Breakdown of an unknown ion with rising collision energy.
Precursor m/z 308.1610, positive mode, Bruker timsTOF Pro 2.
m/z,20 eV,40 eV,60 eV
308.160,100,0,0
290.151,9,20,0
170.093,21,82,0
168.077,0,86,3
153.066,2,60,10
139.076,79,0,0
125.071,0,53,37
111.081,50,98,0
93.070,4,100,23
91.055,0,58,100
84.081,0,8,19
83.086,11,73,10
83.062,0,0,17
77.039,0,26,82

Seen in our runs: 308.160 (C15H22N3O4+) tops the low-energy scan, 91.055 (C7H7+) tops the high-energy scan.
1. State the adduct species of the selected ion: [M+H]+
2. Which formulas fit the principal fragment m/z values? 290.151 C15H20N3O3+; 170.093 C7H12N3O2+; 168.077 C7H10N3O2+; 153.066 C7H9N2O2+; 139.076 C8H11O2+; 125.071 C6H9N2O+; 111.081 C7H11O+; 93.070 C7H9+
3. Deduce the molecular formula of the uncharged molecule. C15H21N3O4
4. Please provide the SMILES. O=C(N1CCC(c2n[nH]c(=O)o2)CC1)C12CCCC1OCC2
